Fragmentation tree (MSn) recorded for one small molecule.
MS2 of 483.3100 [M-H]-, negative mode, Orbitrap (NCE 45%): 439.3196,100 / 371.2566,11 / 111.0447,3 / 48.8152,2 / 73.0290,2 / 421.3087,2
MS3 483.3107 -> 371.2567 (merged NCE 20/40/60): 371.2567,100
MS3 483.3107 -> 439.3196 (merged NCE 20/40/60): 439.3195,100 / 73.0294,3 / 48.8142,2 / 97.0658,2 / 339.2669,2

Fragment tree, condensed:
C30H43O5- -(C6H8O2)-> C24H35O3-
C30H43O5- -(CO2)-> C29H43O3-
1. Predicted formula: C30H44O5
2. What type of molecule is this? Lipids and lipid-like molecules > Prenol lipids > Triterpenoids
3. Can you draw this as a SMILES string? CC(=CCCC(C(=O)O)C1CCC2(C)C3=C(CCC12C)C1(C)CCC(=O)C(C)(C)C1CC3)C(=O)O
4. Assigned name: (24E)-3-Oxolanosta-8,24-diene-21,26-dioic acid
